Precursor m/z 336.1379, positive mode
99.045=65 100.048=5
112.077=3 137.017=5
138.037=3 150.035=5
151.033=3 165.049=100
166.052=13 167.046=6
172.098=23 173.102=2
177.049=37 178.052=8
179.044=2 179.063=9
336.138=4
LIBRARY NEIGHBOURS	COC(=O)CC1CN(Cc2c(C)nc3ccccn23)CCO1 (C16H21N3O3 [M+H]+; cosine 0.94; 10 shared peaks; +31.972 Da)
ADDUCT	[M+H]+
FORMULA	C16H21N3O3S
PRECURSOR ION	C16H22N3O3S+
RDBE	8
NAME	methyl 2-[4-({6-cyclopropylimidazo[2,1-b][1,3]thiazol-5-yl}methyl)morpholin-2-yl]acetate
SMILES	COC(=O)CC1CN(Cc2c(C3CC3)nc3sccn23)CCO1
INSTRUMENT	Bruker timsTOF Pro 2
COLLISION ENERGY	40 eV
CCS	175.9
